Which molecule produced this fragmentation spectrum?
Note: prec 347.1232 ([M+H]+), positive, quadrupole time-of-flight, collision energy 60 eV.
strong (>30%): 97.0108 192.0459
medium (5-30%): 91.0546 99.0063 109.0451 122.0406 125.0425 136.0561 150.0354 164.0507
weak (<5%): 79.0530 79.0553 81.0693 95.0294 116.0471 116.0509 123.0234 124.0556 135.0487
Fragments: 192.0459 C10H7FNO2+, 136.0561 C8H7FN+, 97.0108 C5H5S+
Formula: C18H19FN2O2S
Rdbe: 10
Smiles: CC(Cc1cccs1)N(C)C(=O)c1cc2c(cc1F)NC(=O)CC2
